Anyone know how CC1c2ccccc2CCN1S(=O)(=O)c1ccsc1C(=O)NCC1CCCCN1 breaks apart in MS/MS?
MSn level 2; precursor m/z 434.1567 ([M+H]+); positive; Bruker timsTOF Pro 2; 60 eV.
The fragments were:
[79.056] 14.6
[81.071] 31.5
[84.082] 15.6
[91.055] 57.1
[98.097] 100.0
[110.991] 13.6
[115.055] 8.3
[116.063] 16.7
[118.066] 10.5
[129.071] 20.4
[130.068] 12.9
[131.087] 78.5
[132.081] 8.6
[146.097] 11.1
[174.952] 12.0
[207.095] 8.7
[208.079] 8.7
[269.042] 15.4
[287.053] 56.5
[417.131] 9.7
CCS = 195.1
